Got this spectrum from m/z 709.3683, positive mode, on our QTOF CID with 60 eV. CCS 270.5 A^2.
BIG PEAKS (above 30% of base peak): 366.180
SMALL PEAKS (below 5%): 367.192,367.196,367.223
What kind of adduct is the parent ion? [2M+Na]+. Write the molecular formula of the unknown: C19H25N3O3. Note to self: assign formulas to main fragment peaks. 366.180 C19H25N3NaO3+.
